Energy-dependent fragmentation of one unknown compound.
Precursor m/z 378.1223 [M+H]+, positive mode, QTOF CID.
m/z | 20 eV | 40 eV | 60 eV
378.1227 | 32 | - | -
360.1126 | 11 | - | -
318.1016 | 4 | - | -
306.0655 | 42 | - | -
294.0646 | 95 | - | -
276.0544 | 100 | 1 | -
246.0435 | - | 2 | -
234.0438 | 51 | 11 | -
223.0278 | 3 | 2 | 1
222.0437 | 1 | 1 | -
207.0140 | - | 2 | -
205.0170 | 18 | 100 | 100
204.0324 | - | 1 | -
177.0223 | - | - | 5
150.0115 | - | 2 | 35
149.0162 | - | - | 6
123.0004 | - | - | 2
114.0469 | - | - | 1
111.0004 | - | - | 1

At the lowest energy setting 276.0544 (C13H11ClN3O2+) is the base peak; at the highest, 205.0170 (C10H6ClN2O+) is.
Predicted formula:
C18H20ClN3O4
Proposed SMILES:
O=C(O)CCN(C(=O)c1cc(-c2ccc(Cl)cc2)n[nH]1)C1CCOCC1
